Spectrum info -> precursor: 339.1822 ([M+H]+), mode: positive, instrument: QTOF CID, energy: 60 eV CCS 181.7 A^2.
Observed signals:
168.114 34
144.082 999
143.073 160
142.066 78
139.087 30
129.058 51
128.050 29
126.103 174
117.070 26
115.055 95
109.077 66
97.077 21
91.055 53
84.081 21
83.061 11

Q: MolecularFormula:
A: C19H22N4O2
Q: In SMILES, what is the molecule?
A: Cc1ccc2c(CC(=O)N3CCCC(c4noc(C)n4)C3)c[nH]c2c1
